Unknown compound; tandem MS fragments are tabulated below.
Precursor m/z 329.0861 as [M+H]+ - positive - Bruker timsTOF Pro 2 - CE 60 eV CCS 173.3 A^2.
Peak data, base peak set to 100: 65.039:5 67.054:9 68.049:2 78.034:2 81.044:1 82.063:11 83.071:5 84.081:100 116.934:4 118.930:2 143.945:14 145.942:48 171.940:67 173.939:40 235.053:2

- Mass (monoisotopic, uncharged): 328.0786
- What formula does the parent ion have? C14H22BrN2O2+
- Exercise: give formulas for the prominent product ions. 171.940 C5H3BrNO+, 143.945 C4H3BrN+, 84.081 C5H10N+, 82.063 C5H8N+, 67.054 C5H7+
- Fragment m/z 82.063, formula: C5H8N+
- Which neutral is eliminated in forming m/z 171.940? C9H19NO
- Can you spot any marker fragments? 84.081 = tetrahydropyridinium (piperidine type)
- Formula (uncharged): C14H21BrN2O2
- Note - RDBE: 5
- What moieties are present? amide; piperidine; aryl bromide
- Tentative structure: CC(C)COC1CCN(C(=O)c2cc(Br)c[nH]2)CC1
- Identified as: 1-(4-bromo-1H-pyrrole-2-carbonyl)-4-(2-methylpropoxy)piperidine
